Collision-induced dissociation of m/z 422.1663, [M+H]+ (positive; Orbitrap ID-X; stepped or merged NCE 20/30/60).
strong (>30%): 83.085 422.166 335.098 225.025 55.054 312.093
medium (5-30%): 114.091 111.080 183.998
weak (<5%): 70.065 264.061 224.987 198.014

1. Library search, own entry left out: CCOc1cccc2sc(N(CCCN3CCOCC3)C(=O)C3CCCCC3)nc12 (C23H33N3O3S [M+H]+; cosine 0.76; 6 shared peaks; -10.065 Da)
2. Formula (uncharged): C21H28ClN3O2S
3. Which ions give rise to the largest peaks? 335.098 C17H20ClN2OS+; 225.025 C10H10ClN2S+; 83.085 C6H11+
4. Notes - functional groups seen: amide; tertiary amine; benzene ring; morpholine; thiazole; aryl chloride
5. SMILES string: C(CN1CCOCC1)N(C(=O)C1CCCCC1)c1nc2c(C)c(Cl)ccc2s1
